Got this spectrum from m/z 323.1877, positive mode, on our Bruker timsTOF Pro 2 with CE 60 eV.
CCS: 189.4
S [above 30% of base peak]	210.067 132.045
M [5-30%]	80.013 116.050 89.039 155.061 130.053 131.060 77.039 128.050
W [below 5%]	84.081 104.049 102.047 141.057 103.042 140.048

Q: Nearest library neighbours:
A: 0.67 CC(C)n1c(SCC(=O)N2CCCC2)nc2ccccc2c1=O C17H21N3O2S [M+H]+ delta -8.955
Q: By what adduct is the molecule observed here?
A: [M+H]+
Q: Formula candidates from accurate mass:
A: C17H27N2O2P (-1.8 ppm), C15H30O5S (-3.0 ppm), C19H22N4O (+3.3 ppm), C15H28ClFN2O2 (-5.9 ppm), C18H26O5 (+7.4 ppm); 23 CHNOPSFCl formulas within 10 ppm
Q: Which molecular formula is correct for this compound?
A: C19H22N4O
Q: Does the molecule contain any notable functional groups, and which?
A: tertiary amine, nitrile, benzene ring, piperidine
Q: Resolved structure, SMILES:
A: N#CC1(c2nc(-c3cccc(CN4CCCCC4)c3)no2)CCC1
